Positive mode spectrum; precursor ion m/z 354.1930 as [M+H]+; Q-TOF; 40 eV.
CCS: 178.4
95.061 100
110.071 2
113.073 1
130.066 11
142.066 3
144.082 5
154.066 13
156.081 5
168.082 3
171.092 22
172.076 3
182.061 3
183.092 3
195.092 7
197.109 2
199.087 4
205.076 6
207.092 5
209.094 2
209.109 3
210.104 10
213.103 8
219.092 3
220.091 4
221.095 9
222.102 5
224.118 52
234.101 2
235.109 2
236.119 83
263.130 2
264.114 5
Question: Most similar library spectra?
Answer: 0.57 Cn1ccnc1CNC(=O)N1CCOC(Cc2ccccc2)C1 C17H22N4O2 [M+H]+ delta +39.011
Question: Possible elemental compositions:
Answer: C19H23N5O2 (+1.6 ppm), C16H29F2NO3S (+6.0 ppm), C14H29FN3O4P (-6.4 ppm), C12H28N5O5P (+8.3 ppm); 35 CHNOPSFCl formulas within 10 ppm
Question: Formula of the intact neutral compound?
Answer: C19H23N5O2
Question: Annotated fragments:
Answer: 224.118 C14H14N3+, 171.092 C11H11N2+, 154.066 C11H8N+, 130.066 C9H8N+, 95.061 C5H7N2+
Question: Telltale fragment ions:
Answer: 130.066 = indolylmethyl (quinolinium)
Question: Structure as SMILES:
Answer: CC(=O)NC(Cc1c[nH]c2ccccc12)C(=O)N(C)Cc1cnn(C)c1
